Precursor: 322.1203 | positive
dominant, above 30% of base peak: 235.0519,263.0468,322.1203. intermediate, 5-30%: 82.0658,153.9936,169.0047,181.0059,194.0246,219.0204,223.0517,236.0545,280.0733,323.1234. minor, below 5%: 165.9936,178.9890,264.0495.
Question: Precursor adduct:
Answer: [M+H]+
Question: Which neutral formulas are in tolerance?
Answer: C13H18F3N3OS (+2.4 ppm), C12H23ClF3NOS (-3.3 ppm), C13H21FNO5P (-3.5 ppm), C7H21ClFN7O2S (-6.2 ppm); 51 CHNOPSFCl formulas within 10 ppm
Question: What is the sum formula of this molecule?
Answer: C13H18F3N3OS
Question: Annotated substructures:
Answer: lactam; piperazine; thiazole; trifluoromethyl
Question: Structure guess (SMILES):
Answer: CC(C)N1C(=O)CN(c2ncc(C(F)(F)F)s2)CC1(C)C
Question: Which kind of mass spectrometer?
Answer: Bruker timsTOF Pro 2
Question: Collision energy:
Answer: 20/40/60 eV combined
Question: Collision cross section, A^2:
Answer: 172.0
